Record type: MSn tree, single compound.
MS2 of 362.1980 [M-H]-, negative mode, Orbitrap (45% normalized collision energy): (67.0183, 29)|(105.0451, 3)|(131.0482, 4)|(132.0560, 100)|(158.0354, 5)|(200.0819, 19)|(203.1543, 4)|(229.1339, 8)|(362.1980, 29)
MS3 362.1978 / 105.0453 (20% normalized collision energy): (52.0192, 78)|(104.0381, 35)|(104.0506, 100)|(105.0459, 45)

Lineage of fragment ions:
C21H24N5O-, minus C15H19N3O gives C6H5N2-
formula	C21H25N5O
smiles	O=C(Nc1ccc2[nH]ncc2c1)C1CCn2c(cnc2C2CCCCC2)C1
